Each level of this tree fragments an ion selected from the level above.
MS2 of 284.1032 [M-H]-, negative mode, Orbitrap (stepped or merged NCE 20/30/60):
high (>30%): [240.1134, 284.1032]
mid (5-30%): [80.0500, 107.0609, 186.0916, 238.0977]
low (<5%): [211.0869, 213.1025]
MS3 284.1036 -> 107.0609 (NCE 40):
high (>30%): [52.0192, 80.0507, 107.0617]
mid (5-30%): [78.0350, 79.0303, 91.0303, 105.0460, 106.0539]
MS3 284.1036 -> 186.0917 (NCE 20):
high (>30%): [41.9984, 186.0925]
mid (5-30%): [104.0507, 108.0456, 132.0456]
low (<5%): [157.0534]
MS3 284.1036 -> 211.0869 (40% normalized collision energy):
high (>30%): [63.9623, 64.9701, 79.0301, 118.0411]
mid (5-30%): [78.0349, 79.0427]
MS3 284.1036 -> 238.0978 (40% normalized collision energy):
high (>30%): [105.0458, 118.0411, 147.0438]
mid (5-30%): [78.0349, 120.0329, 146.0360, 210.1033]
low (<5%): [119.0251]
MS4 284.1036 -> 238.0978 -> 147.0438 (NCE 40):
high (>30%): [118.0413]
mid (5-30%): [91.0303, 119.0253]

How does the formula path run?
C15H14N3O3- -(C2H3NO2)-> C13H11N2O-
C15H14N3O3- -(CH2O2)-> C14H12N3O- -(C7H7)-> C7H5N3O-
Predicted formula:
C15H15N3O3
2D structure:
O=C(O)CCN(Cc1ccccc1)C(=O)c1ccnnc1
